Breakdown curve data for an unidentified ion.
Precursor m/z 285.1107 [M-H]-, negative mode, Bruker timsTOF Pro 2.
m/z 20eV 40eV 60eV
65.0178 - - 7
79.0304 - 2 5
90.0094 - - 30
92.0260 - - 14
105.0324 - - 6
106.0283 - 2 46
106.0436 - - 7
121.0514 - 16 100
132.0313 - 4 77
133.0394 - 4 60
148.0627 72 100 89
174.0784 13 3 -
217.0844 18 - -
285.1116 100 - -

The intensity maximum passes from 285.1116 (C13H13N6O2-) at low energy to 121.0514 (C5H5N4-) at high energy.
fragments	217.0844 C9H9N6O-; 174.0784 C8H8N5-; 148.0627 C6H6N5-; 133.0394 C7H5N2O-; 132.0313 C5H2N5-; 121.0514 C5H5N4-; 106.0283 C6H4NO-
formula	C13H14N6O2
smiles	n1cnc2c(cnn2C)c1NCCNC(=O)c1ccco1
